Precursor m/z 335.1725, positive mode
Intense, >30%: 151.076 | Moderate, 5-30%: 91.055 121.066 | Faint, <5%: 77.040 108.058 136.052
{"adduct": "[M+H]+", "neutral_mass": "334.1641", "candidate_formulas": "C15H27ClN2O4 (-2.1 ppm), C16H22N4O4 (+3.3 ppm), C16H30O3S2 (+4.7 ppm), C13H24ClFN6O (-9.6 ppm); 35 CHNOPSFCl formulas within 10 ppm", "formula": "C16H22N4O4", "diagnostic_ions": "91.055 = benzyl/tropylium; 77.040 = phenyl", "smiles": "c1cn(CCOC)nc1NC(=O)NCc1cc(OC)cc(OC)c1", "instrument": "Bruker timsTOF Pro 2", "collision_energy": "40 eV", "ccs": "182.1"}
